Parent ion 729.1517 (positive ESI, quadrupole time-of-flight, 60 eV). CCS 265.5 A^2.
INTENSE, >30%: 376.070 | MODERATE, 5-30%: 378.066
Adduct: [2M+Na]+
Formula: C15H17Cl2N5O
Precursor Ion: C30H34Cl4N10NaO2+
